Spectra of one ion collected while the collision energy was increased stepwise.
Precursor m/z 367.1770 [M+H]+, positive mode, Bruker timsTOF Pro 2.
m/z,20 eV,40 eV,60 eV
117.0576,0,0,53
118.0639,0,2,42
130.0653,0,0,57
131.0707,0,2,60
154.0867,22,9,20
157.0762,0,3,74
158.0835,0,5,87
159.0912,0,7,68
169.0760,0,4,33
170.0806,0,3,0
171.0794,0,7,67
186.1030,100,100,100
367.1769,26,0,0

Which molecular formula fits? C20H22N4O3
Suggested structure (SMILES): COc1cc(NC(=O)CNc2cc(-n3cccn3)ccc2C)cc(OC)c1
